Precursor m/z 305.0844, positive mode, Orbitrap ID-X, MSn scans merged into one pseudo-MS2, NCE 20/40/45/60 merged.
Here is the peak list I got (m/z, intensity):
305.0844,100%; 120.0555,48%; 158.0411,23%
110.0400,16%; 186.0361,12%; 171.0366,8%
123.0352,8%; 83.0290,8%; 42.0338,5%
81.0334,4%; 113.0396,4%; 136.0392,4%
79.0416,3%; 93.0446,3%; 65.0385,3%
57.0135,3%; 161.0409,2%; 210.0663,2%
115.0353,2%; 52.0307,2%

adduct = [M+H]+
formula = C14H10F2N4O2
smiles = O=C(Nc1cccc(OC(F)F)c1)c1ccc2nccn2n1
